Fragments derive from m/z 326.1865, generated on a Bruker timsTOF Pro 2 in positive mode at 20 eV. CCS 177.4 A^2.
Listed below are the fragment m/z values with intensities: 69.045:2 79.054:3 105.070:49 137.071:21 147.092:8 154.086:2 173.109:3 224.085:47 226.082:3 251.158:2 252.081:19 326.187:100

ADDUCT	[M+H-H2O]+
FORMULA	C19H25N3O3
SMILES	Cc1ccccc1COCC(=O)NC1CC(Cn2cccn2)CC1O
NAME	rac-N-[(1R,2R)-2-hydroxy-4-[(1H-pyrazol-1-yl)methyl]cyclopentyl]-2-[(2-methylphenyl)methoxy]acetamide
